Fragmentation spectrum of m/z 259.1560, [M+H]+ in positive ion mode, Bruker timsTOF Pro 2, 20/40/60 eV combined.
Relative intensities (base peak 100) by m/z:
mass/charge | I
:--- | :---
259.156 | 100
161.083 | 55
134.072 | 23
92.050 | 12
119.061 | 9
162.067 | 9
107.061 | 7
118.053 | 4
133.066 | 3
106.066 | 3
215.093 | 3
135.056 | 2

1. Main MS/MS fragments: 161.083 C8H9N4+, 92.050 C6H6N+
2. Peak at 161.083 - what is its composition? C8H9N4+
3. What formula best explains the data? C14H18N4O
4. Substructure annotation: amide, benzene ring
5. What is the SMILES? c1cc(-c2nnc[nH]2)ccc1NC(=O)C(CC)CC
6. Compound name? 2-ethyl-N-[4-(4H-1,2,4-triazol-3-yl)phenyl]butanamide
